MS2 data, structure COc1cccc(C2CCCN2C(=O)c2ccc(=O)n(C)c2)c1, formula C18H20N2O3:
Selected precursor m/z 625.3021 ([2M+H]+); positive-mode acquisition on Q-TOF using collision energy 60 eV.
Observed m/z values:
INTENSE, 30-100%: m/z 136.0399 [C7H6NO2+]
MODERATE, 5-30%: m/z 138.0546 [C7H8NO2+], 161.0979 [C11H13O+], 176.1086 [C11H14NO+]
FAINT, 0-5%: m/z 121.0651 [C8H9O+]
Ion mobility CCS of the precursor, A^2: 254.0
